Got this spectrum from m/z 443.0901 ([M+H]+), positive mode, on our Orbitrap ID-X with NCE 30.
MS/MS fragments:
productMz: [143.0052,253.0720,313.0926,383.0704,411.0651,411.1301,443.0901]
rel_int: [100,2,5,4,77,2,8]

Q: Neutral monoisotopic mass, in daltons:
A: 442.0844
Q: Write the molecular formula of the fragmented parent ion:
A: C21H17ClFN4O4+
Q: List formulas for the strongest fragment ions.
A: 411.0651 C20H13ClFN4O3+; 383.0704 C19H13ClFN4O2+; 313.0926 C15H13N4O4+; 143.0052 C7H5ClF+
Q: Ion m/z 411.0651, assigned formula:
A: C20H13ClFN4O3+
Q: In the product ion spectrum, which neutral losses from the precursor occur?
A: CH4O (methanol) to 411.0651
Q: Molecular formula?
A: C21H16ClFN4O4
Q: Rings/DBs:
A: 15
Q: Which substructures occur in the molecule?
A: ester, methoxy, benzene ring, aryl fluoride, aryl chloride
Q: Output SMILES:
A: c1cc(C(=O)OC)c(C)c(-n2ccn3c(=O)n(Cc4c(F)cccc4Cl)nc3c2=O)c1
